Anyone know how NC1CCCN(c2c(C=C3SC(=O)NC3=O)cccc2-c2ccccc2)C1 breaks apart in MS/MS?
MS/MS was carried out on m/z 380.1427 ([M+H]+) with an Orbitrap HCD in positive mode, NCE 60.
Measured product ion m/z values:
#	peak_mz	I (%)
1	193.0885	6
2	204.0809	12
3	206.0963	27
4	217.0886	7
5	218.0965	15
6	220.1121	10
7	230.0965	8
8	231.1044	5
9	232.1120	6
10	236.0528	8
11	244.1122	9
12	246.1276	24
13	247.1355	11
14	248.1432	100
15	250.0683	9
16	251.0762	12
17	258.1276	33
18	259.1355	15
19	290.0999	5
20	292.1156	15
